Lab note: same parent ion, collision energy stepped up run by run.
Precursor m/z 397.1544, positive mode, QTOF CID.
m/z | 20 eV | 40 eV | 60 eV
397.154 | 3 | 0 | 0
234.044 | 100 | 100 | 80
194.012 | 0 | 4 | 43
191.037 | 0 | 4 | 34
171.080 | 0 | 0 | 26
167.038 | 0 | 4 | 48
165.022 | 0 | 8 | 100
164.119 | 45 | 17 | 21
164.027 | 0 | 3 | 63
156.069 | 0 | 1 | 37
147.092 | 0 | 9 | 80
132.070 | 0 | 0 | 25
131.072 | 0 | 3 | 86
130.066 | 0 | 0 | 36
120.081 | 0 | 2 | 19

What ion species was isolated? [M+H]+
List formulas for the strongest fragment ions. 234.044 C11H9ClN3O+; 191.037 C10H8ClN2+; 164.119 C9H14N3+; 156.069 C10H8N2+; 147.092 C9H11N2+; 131.072 C9H9N+; 130.066 C9H8N+; 120.081 C8H10N+
Give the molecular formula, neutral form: C20H21ClN6O
Suggested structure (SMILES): Cc1cc(NC(=O)N2CCC(c3ccncn3)CC2)nn1-c1ccc(Cl)cc1
